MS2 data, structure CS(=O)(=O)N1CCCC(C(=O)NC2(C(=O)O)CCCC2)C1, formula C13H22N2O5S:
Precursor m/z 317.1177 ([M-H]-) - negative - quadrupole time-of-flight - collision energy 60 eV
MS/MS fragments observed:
mz 63.961; rel 43; label O2S-
mz 77.979; rel 37; label CH2O2S-
mz 78.973; rel 637; label HNO2S-
mz 78.986; rel 134; label CH3O2S-
mz 82.066; rel 34; label C5H8N-
mz 83.050; rel 34; label C5H7O-
mz 93.997; rel 999; label CH4NO2S-
mz 120.013; rel 113; label C3H6NO2S-
mz 126.093; rel 69; label C7H12NO-
mz 128.072; rel 414; label C6H10NO2-
mz 162.059; rel 26; label C6H12NO2S-
mz 166.123; rel 42; label C10H16NO-
mz 193.136; rel 28; label C11H17N2O-
mz 195.150; rel 26; label C11H19N2O-
